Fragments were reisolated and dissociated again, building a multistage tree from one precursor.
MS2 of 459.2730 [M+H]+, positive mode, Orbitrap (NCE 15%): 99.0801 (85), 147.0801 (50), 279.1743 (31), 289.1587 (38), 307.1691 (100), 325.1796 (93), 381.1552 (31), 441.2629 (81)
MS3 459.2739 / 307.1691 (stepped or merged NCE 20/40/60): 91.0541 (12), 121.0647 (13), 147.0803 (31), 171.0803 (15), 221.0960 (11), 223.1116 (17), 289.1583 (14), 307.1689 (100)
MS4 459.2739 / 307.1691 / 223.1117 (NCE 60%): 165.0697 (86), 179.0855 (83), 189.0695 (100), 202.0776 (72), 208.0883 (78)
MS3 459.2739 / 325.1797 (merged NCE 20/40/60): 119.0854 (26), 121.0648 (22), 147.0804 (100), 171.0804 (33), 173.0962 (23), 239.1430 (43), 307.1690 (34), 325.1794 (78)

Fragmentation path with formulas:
C27H39O6+, minus C6H16O4 gives C21H23O2+, minus C5H8O gives C16H15O+
C27H39O6+, minus C6H14O3 gives C21H25O3+
Question: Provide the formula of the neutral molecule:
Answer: C27H38O6
Question: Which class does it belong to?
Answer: Steroids and steroid derivatives / Pregnane steroids
Question: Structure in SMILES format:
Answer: CC(C)(C)CC(=O)OCC(=O)C1(O)CCC2C3CCC4=CC(=O)C=CC4(C)C3C(O)CC21C
Question: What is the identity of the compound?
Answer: prednisolone tebutate
